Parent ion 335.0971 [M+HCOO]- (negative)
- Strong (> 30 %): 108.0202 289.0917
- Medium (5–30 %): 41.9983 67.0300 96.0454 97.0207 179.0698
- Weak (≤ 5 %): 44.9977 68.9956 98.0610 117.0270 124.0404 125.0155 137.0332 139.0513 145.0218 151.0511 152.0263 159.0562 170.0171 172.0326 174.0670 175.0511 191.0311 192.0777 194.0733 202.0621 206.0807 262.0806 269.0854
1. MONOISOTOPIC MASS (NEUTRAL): 290.0991
2. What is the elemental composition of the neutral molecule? C11H13F3N4O2
3. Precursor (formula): C12H14F3N4O4-
4. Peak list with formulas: 289.0917 C11H12F3N4O2-, 124.0404 C6H6NO2-, 108.0202 C4H2N3O-, 96.0454 C5H6NO-, 67.0300 C3H3N2-, 41.9983 CNO-
5. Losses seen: CH2O2 (formic acid from the adduct) to 289.0917
6. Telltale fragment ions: 41.9983 = cyanate
7. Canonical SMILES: FC(F)(F)Cn1cc(NC(=O)C2CCCC(=O)N2)cn1
8. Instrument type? Orbitrap ID-X, MSn scans merged into one pseudo-MS2
9. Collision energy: stepped or merged NCE 15/20/40/60
